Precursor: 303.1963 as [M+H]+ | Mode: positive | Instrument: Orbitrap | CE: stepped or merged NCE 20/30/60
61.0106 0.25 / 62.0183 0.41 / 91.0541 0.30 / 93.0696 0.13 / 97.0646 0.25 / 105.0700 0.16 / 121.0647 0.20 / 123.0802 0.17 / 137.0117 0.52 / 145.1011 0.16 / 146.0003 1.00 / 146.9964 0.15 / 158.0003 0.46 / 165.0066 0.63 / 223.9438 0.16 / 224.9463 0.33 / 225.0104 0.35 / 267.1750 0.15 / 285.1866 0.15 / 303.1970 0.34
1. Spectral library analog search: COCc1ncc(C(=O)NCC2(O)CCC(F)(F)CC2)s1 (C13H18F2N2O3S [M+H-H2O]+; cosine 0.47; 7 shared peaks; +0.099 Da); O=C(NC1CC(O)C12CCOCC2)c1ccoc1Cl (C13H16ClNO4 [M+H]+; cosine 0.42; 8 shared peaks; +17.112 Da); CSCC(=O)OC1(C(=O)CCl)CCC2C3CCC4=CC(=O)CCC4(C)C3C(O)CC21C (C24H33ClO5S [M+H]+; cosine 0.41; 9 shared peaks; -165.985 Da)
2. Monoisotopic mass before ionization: 302.1882
3. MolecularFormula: C19H26O3
4. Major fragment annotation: 145.1011 C11H13+, 123.0802 C8H11O+, 121.0647 C8H9O+, 97.0646 C6H9O+, 91.0541 C7H7+
5. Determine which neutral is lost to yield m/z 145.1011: C8H14O3
6. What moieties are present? ketone; alcohol; steroid-type tetracycle
7. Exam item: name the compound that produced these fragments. 11beta-Hydroxyandrost-4-ene-3,17-dione
8. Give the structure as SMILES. CC12CC(O)C3C(CCC4=CC(=O)CCC43C)C1CCC2=O
